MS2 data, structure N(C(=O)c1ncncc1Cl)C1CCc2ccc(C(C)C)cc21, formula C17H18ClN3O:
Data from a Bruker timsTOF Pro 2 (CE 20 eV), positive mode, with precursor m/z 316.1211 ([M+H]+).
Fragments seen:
115.006	26	C4H4ClN2+
130.017	3	C4H5ClN3+
158.012	14	C5H5ClN3O+
174.128	100	C12H16N+
316.122	5	C17H19ClN3O+
CCS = 187.2
